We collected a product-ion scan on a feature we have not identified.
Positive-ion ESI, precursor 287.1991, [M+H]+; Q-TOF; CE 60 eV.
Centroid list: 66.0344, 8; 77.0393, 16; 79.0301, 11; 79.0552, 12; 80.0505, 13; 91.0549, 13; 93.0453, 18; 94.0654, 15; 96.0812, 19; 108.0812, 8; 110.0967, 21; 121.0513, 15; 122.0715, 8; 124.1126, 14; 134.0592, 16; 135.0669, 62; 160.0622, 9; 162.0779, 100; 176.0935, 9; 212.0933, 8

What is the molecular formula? C15H22N6
Annotated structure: Cc1nc2ccc(N3CCC4(CCCN(C)C4)C3)nn2n1
